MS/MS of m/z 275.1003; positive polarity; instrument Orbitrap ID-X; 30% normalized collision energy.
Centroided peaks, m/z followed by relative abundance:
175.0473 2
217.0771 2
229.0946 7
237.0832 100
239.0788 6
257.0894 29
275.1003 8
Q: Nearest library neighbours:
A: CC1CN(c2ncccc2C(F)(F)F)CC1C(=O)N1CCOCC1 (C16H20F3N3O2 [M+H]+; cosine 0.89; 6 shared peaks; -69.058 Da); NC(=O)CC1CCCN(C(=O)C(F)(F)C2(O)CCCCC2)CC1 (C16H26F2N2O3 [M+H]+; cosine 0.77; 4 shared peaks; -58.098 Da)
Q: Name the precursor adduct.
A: [M+H]+
Q: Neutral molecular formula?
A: C12H13F3N2O2
Q: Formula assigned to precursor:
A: C12H14F3N2O2+
Q: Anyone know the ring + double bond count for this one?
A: 6
Q: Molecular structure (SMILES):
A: CC1CN(c2ncccc2C(F)(F)F)CC1C(=O)O
